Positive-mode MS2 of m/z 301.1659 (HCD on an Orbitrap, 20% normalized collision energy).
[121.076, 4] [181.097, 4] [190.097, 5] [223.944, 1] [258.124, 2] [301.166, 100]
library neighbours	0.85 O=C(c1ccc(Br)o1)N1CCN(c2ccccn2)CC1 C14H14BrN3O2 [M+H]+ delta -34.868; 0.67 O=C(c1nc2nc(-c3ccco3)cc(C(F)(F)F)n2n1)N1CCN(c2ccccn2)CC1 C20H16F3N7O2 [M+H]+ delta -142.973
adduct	[M+H]+
neutral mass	300.1586
formula	C16H20N4O2
fragments	190.097 C10H12N3O+; 181.097 C9H13N2O2+; 121.076 C7H9N2+
rdbe	9
groups	amide; pyridine; piperazine
smiles	n1oc(C(C)C)cc1C(=O)N1CCN(c2ccccn2)CC1
